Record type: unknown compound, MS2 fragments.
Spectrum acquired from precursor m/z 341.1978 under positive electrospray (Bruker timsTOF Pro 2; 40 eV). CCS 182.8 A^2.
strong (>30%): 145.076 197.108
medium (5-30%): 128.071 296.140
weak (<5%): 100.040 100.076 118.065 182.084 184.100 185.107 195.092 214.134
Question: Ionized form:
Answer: [M+H]+
Question: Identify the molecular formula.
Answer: C19H24N4O2
Question: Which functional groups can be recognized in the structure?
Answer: amide, benzene ring, pyrrolidine, imidazole
Question: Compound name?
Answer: N-ethyl-4-oxo-4-[2-(4-phenyl-1H-imidazol-2-yl)pyrrolidin-1-yl]butanamide
Question: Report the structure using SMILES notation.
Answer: CCNC(=O)CCC(=O)N1CCCC1c1nc(-c2ccccc2)c[nH]1
